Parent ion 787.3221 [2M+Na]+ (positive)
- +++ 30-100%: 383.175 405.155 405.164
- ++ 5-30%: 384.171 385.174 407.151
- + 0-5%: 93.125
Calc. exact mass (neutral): 382.1659. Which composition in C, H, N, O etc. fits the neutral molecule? C19H27ClN2O4. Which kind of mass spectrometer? Bruker timsTOF Pro 2. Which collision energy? 60 eV. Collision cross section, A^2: 260.4.
